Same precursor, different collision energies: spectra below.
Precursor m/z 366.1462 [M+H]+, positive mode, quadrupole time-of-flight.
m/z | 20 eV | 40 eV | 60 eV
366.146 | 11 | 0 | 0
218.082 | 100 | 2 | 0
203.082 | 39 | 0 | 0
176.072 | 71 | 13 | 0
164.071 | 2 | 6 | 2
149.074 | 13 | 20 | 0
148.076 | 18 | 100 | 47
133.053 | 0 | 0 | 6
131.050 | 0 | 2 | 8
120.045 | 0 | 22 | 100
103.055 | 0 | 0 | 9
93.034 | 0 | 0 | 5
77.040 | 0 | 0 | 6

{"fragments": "203.082 C11H11N2O2+; 176.072 C10H10NO2+; 148.076 C9H10NO+; 120.045 C7H6NO+", "formula": "C20H19N3O4", "smiles": "COc1ccccc1-c1noc(CCN2C(=O)C(C)Oc3ccccc32)n1"}
